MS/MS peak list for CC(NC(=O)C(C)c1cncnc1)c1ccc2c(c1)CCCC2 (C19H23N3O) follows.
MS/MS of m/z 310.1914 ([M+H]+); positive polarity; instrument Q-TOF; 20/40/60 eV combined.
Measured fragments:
• 91.0547 : 9
• 107.0609 : 6
• 108.0683 : 3
• 115.0545 : 9
• 117.0701 : 46
• 129.0704 : 3
• 130.0779 : 3
• 131.0858 : 14
• 152.0821 : 21
• 159.1174 : 100
• 310.1919 : 9
